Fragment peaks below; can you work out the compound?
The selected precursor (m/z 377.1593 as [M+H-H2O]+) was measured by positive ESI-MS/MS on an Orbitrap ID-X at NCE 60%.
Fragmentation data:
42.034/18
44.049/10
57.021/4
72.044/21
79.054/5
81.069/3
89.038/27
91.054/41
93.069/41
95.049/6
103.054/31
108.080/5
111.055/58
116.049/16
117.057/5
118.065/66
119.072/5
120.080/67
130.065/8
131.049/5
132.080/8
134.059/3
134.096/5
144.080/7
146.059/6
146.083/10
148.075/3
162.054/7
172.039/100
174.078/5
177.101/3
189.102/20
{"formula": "C21H22N4O4", "smiles": "Cn1cc2c(n1)C(O)CC1(CCN(C(=O)c3ccc(-c4cnco4)cc3)CC1)O2"}
